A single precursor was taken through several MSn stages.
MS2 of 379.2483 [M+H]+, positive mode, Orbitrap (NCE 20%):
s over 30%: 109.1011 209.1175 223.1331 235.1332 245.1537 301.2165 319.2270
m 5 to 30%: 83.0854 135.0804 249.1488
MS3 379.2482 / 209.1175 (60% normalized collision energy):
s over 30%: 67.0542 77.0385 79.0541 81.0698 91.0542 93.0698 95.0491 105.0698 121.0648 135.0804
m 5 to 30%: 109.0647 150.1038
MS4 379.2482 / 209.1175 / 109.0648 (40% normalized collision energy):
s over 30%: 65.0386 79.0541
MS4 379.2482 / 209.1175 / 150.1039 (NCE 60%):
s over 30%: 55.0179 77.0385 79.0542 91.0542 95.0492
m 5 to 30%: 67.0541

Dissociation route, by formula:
C22H35O5+, minus C10H18O2 gives C12H17O3+, minus C5H8O2 gives C7H9O+
C22H35O5+, minus C10H18O2 gives C12H17O3+, minus C2H3O2 gives C10H14O+
{"formula": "C22H34O5", "smiles": "CC(=O)OC1C(=O)C(C)=C(CCC(C)CC(=O)O)C2(C)CCCC(C)(C)C12"}
